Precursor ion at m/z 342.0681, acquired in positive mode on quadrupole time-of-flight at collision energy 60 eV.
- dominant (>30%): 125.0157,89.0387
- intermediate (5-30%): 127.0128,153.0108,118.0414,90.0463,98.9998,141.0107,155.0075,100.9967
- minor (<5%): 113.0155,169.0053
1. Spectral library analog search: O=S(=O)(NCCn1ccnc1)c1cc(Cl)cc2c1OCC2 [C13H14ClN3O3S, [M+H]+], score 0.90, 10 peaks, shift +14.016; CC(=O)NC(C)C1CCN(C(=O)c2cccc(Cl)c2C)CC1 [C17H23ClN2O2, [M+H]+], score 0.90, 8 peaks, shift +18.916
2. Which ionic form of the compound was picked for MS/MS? [M+H]+
3. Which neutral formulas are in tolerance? C14H16ClN3O3S (+2.2 ppm), C15H14F2NO4P (-5.9 ppm), C11H20ClN3O3S2 (-7.7 ppm), C9H20Cl2F2N3O2P (-8.8 ppm), C11H15F3N3O2PS (+9.8 ppm); 107 CHNOPSFCl formulas within 10 ppm
4. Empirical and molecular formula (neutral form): C14H16ClN3O3S
5. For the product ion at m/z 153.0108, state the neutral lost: C6H11N3O2S
6. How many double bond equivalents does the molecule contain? 8
7. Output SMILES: CN(CCn1cccn1)S(=O)(=O)c1cc(Cl)cc2c1OCC2
